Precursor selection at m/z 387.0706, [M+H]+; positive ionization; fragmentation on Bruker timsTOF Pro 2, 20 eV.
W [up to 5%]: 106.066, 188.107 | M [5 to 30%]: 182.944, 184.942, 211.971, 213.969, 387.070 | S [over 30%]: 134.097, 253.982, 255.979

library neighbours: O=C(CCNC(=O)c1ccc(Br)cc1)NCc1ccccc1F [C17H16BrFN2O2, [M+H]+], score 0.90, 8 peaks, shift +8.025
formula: C19H19BrN2O2
smiles: O=C(NCCC(=O)N1CCCc2ccccc21)c1ccc(Br)cc1
